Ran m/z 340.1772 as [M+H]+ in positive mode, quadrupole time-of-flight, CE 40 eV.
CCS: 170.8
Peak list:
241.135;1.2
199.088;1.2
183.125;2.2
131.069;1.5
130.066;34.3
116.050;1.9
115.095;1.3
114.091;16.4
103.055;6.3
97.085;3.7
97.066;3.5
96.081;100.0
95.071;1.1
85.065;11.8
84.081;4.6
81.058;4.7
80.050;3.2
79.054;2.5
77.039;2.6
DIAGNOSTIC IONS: 84.081 = tetrahydropyridinium (piperidine type); 77.039 = phenyl
FORMULA: C18H21N5O2
SMILES: N#Cc1ccc(CCC(=O)N2CCCC(O)(Cn3ccnn3)C2)cc1
NAME: 4-(3-{3-hydroxy-3-[(1H-1,2,3-triazol-1-yl)methyl]piperidin-1-yl}-3-oxopropyl)benzonitrile
